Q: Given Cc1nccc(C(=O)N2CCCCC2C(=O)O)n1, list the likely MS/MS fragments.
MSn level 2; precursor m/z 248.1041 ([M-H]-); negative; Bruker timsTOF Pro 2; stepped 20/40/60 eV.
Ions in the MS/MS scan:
> 30 %: 176.119 [C10H14N3-], 93.046 [C5H5N2-]
5–30 %: 248.105 [C12H14N3O3-], 174.103 [C10H12N3-]
≤ 5 %: 82.066 [C5H8N-]
Collision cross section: 159.7
